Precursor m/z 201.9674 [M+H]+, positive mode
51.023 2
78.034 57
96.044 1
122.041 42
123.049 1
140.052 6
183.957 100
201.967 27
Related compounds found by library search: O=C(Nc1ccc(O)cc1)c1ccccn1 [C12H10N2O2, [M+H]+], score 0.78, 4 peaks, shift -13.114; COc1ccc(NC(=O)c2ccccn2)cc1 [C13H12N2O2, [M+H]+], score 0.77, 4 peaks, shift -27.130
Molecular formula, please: C5H5BBrNO2
Fragment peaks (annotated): 183.957 C5H4BBrNO+, 122.041 C5H5BNO2+, 78.034 C5H4N+
Calc. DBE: 4
SMILES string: OB(O)c1ccc(Br)nc1
Instrument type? Orbitrap ID-X
Collision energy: NCE 45
